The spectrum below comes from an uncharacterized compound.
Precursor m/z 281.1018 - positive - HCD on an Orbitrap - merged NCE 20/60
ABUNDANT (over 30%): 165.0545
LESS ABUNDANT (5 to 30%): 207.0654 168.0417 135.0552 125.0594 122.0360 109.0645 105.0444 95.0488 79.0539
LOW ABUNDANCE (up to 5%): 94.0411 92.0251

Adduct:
[M+H]+
Formula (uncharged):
C14H16O6
Elucidated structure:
CCOC(=O)C(=O)CC(=O)c1cc(OC)ccc1OC
